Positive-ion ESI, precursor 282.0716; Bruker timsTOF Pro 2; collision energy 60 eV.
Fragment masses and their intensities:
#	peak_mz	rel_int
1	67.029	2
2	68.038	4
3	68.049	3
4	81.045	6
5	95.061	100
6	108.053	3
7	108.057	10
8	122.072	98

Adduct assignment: [M+H]+
Chemical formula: C12H12FN3O2S
Give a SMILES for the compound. CCc1ncc(NS(=O)(=O)c2cccc(F)c2)cn1
